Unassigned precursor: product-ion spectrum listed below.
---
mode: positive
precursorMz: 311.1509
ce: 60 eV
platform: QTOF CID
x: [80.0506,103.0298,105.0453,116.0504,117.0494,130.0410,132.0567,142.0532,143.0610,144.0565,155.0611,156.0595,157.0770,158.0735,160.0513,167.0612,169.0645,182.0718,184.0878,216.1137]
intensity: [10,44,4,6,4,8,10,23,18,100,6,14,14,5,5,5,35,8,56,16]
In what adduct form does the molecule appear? [M+H]+. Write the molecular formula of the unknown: C17H18N4O2. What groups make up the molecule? methoxy; aniline nitrogen; nitrile; pyridine; pyrrolidine. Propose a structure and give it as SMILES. COC1CC(COc2cccnc2)N(c2cccc(C#N)n2)C1.
